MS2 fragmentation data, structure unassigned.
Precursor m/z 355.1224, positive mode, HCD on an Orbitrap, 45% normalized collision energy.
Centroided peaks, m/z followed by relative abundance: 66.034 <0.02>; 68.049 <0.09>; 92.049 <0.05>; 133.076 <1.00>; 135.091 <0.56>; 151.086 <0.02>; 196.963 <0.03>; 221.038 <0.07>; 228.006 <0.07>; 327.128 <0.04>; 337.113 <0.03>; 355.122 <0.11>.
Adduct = [M+H]+
Neutral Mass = 354.1150
Precursor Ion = C18H19N4O2S+
Fragments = 221.038 C10H9N2O2S+, 135.091 C8H11N2+, 133.076 C8H9N2+
Formula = C18H18N4O2S
Rdbe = 12
Groups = amide; benzene ring; thiazole; pyrimidine
Smiles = n1c(C(=O)Nc2nc3ccc(OCC)cc3s2)cc(C)nc1C1CC1
